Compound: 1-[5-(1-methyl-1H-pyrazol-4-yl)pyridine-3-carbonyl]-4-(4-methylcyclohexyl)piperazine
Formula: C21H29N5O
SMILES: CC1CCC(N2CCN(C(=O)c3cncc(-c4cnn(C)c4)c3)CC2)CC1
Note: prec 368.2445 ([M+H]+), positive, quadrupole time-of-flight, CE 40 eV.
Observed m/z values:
{"m_z": [186.0669,158.0721,272.1521,229.1098,255.1250,188.0826,97.1017,131.0610],
 "intensity": [1.00,0.58,0.15,0.14,0.06,0.06,0.03,0.03],
 "assignment": ["C10H8N3O+","C9H8N3+","C14H18N5O+","C12H13N4O+","C14H15N4O+","C10H10N3O+","C7H13+","C8H7N2+"]}
CCS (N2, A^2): 205.4
